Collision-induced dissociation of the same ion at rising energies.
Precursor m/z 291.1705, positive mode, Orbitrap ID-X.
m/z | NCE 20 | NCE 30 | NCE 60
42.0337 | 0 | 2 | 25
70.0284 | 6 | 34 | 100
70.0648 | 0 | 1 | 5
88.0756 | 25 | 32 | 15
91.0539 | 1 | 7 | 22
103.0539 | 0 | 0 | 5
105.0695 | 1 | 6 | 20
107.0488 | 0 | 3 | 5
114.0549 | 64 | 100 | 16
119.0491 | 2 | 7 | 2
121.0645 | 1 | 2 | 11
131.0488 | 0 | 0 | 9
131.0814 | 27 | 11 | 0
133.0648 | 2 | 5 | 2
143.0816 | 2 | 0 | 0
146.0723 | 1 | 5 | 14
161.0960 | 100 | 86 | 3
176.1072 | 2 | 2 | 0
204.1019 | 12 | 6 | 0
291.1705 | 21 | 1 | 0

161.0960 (C11H13O+) is most intense at low collision energy but is overtaken by 70.0284 (C3H4NO+) at high collision energy.
Question: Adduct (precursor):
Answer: [M+H]+
Question: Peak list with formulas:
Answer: 204.1019 C12H14NO2+; 161.0960 C11H13O+; 146.0723 C10H10O+; 131.0814 C5H11N2O2+; 121.0645 C8H9O+; 114.0549 C5H8NO2+; 105.0695 C8H9+; 91.0539 C7H7+
Question: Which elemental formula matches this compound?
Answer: C16H22N2O3
Question: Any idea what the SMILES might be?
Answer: c1cccc(OC)c1C1(CNC(=O)N2CCOCC2)CC1
